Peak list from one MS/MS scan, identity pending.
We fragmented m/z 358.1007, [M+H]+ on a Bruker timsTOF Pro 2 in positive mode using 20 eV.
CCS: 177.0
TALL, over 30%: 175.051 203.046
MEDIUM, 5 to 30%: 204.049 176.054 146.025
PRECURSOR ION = C18H14F2N3O3+
FRAGMENTS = 203.046 C10H7N2O3+
FORMULA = C18H13F2N3O3
GROUPS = amide; benzene ring; pyrimidine; aryl fluoride
SMILES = O=C(Cn1c(=O)[nH]c2ccccc2c1=O)N1CCc2c(F)cc(F)cc21
